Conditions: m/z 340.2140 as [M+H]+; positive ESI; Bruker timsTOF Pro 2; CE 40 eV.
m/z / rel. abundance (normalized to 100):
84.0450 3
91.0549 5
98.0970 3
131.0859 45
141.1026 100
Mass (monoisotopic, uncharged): 339.2059. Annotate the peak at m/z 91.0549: C7H7+. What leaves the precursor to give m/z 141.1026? C12H13N3. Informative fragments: 91.0549 = benzyl/tropylium. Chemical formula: C19H25N5O. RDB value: 10. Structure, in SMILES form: C1CCC(N(C(=O)NC(C)Cn2cncn2)C2CC2)c2ccccc21.
